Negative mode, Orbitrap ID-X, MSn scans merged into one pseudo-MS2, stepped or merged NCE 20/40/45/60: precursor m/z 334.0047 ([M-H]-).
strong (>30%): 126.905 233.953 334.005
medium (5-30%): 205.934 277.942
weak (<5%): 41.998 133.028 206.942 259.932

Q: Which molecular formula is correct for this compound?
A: C10H14IN3O2
Q: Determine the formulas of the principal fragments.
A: 277.942 C6H5IN3O2-; 233.953 C5H5IN3-; 206.942 C4H4IN2-; 205.934 C4H3IN2-; 126.905 I-
Q: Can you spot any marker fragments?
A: 126.905 = iodide, 41.998 = cyanate
Q: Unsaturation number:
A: 5
Q: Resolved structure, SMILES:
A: CC(C)(C)OC(=O)N1Cc2[nH]nc(I)c2C1
